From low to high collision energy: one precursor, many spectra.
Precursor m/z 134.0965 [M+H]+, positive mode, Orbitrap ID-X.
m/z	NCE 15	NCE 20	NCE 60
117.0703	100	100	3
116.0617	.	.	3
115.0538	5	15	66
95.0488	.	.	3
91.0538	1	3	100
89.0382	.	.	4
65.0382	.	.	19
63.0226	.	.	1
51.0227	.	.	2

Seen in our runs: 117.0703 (C9H9+) tops the low-energy scan, 91.0538 (C7H7+) tops the high-energy scan.
{"fragments": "117.0703 C9H9+, 91.0538 C7H7+", "formula": "C9H11N", "smiles": "NC1CC1c1ccccc1", "name": "tranylcypromine"}
